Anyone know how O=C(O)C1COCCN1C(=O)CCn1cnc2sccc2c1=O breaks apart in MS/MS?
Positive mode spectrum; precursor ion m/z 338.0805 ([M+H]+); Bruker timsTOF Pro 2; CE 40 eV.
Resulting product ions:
BEGIN PEAKS
86.0613/21 C4H8NO+;
130.0507/15 C5H8NO3+;
132.0663/7 C5H10NO3+;
140.0714/19 C7H10NO2+;
153.0125/100 C6H5N2OS+;
186.0771/16 C8H12NO4+;
207.0227/10 C9H7N2O2S+
END PEAKS
